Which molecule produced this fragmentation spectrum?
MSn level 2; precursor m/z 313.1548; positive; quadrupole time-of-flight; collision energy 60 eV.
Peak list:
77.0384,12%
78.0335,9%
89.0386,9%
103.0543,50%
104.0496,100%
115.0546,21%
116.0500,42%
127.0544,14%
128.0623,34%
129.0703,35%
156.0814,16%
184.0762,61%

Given [M+H]+, one obtains M = 313.1548 - 1.0073 = 312.1475 Da.
Formula: C18H20N2O3, +0.4 ppm, RDBE 10 (one of 38 candidates at 10 ppm).
Annotated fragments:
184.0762 C12H10NO+, loss of C6H11NO2
156.0814 C11H10N+, loss of C7H11NO3
116.0500 C8H6N+, loss of C10H15NO3
78.0335 C5H4N+, loss of C13H17NO3
77.0384 C6H5+, loss of C12H16N2O3; phenyl
The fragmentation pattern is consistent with O=C(c1nc(-c2ccccc2)oc1C1CC1)N1CCC(O)CC1, formula C18H20N2O3.
